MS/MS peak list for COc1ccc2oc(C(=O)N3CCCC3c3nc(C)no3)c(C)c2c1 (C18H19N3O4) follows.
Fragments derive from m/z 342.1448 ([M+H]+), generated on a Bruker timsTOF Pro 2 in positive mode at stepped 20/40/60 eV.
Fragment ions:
above 30% of base peak | 189.056
5-30% | 118.042 133.066 258.113 342.146
below 5% | 90.047 180.078
CCS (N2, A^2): 181.1
